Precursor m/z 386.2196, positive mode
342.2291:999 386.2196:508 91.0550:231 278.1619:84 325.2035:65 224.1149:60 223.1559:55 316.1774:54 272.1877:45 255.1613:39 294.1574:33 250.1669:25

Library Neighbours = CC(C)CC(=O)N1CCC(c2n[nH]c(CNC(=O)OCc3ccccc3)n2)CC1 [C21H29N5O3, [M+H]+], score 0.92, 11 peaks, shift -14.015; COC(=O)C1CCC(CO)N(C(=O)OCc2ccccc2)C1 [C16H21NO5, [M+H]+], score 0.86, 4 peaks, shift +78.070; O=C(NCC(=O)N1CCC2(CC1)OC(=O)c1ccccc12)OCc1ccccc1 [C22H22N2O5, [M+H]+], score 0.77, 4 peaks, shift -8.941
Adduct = [M+H]+
Neutral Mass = 385.2114
Candidate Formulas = C18H32N3O4P (-1.9 ppm), C20H27N5O3 (+2.4 ppm), C12H32ClN9OS (-4.1 ppm), C17H33F2NO4S (+6.5 ppm); 53 CHNOPSFCl formulas within 10 ppm
Formula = C20H27N5O3
Fragments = 342.2291 C19H28N5O+, 278.1619 C13H20N5O2+, 91.0550 C7H7+
Diagnostic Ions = 91.0550 = benzyl/tropylium
Smiles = CCCC(=O)N1CCC(c2n[nH]c(CNC(=O)OCc3ccccc3)n2)CC1
Name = benzyl N-{[3-(1-butanoylpiperidin-4-yl)-1H-1,2,4-triazol-5-yl]methyl}carbamate
Instrument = Bruker timsTOF Pro 2
Collision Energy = 20 eV
Ccs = 187.8
